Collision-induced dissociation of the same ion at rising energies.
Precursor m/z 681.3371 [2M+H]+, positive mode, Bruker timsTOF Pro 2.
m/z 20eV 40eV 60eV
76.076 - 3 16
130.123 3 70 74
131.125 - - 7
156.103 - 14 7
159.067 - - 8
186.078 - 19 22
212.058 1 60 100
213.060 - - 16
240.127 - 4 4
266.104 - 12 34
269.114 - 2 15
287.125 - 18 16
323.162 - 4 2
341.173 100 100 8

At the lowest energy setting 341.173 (C17H21N6O2+) is the base peak; at the highest, 212.058 (C10H6N5O+) is.
What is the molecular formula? C17H20N6O2
Structure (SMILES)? N#Cc1cccnc1-n1cc(NC(=O)N(CCCO)C2CCC2)cn1
